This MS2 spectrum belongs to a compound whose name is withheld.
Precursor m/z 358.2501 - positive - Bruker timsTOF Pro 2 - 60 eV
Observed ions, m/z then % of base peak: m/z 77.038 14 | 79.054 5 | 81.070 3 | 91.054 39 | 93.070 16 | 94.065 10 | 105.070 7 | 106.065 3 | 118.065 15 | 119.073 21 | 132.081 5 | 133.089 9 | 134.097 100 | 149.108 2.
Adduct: [M+H]+
Precursor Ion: C21H32N3O2+
Formula: C21H31N3O2
Rdbe: 8
Groups: amide, aniline nitrogen, benzene ring
Smiles: CN(Cc1cccc(N(C)C)c1)C(=O)C1CCC(NC(=O)C2CC2)CC1
